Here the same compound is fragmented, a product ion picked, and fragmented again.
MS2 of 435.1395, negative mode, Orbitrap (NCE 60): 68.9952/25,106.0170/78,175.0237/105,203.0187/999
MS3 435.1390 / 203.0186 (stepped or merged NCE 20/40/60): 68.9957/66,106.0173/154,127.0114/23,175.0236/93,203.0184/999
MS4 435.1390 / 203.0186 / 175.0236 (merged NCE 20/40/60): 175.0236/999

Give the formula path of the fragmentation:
C19H18F3N6O3-, minus C13H16N2O2 gives C6H2F3N4O-, minus CO gives C5H2F3N4-
Question: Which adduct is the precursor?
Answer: [M-H]-
Question: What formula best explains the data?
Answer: C19H19F3N6O3
Question: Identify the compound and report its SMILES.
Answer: COc1ccccc1NC(=O)N1CCC(COc2ccc3nnc(C(F)(F)F)n3n2)C1
